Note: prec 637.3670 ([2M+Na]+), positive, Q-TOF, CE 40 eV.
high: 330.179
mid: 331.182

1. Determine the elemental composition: C16H25N3O3
